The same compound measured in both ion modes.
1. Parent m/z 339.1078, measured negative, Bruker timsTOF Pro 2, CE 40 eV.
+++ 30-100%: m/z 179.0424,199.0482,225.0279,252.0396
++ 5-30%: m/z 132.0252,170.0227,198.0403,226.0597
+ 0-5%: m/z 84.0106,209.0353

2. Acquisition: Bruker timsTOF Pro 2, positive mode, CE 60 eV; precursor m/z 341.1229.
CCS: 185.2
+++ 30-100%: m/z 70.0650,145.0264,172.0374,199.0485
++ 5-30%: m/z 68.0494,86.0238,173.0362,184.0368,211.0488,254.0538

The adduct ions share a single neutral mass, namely 340.1151 from 339.1078 as [M-H]-; 340.1156 from 341.1229 as [M+H]+.
Formula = C15H15F3N4O2
Fragments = from the [M+H]+ precursor, 254.0538 C11H7F3N3O+; 211.0488 C10H6F3N2+; 145.0264 C7H4F3+; 86.0238 C3H4NO2+; 70.0650 C4H8N+
Smiles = O=C(Nc1cnn(-c2ccc(C(F)(F)F)cc2)c1)N1CCC(O)C1
